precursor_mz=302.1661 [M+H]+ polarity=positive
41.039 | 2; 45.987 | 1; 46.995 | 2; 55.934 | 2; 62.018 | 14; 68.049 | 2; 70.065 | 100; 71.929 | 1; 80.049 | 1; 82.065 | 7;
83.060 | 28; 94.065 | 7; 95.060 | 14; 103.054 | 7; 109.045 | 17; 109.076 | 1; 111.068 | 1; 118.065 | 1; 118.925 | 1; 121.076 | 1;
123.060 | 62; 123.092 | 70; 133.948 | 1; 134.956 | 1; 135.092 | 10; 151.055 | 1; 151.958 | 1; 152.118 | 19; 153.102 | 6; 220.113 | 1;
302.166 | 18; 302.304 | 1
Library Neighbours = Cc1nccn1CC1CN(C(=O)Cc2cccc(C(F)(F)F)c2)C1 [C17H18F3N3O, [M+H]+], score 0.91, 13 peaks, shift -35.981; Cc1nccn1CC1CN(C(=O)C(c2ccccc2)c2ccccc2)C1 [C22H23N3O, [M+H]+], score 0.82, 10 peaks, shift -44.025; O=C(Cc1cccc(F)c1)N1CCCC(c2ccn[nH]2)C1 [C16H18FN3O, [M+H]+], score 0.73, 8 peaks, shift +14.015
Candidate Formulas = C17H20FN3O (-0.7 ppm), C9H24FN5O3S (+1.4 ppm), C9H22ClF2N7 (-1.7 ppm), C19H24ClN (-3.0 ppm), C12H20F5N3 (+3.6 ppm); 9 CHNOPSFCl formulas within 5 ppm
Formula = C17H20FN3O
Fragments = 152.118 C8H14N3+, 135.092 C8H11N2+, 123.092 C7H11N2+, 123.060 C8H8F+, 109.045 C7H6F+, 95.060 C5H7N2+, 83.060 C4H7N2+, 70.065 C4H8N+
Smiles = Cc1nccn1CC1CN(C(=O)CCc2ccccc2F)C1
Name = 3-(2-fluorophenyl)-1-{3-[(2-methyl-1H-imidazol-1-yl)methyl]azetidin-1-yl}propan-1-one
Instrument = Orbitrap ID-X
Collision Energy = NCE 45
